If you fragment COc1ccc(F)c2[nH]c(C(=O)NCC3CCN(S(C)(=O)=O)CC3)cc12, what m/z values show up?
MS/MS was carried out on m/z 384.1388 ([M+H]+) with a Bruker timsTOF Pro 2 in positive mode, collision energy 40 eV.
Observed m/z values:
137.041|82, 151.044|47, 164.051|429, 166.067|146, 176.075|115, 192.046|1000
CCS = 186.9
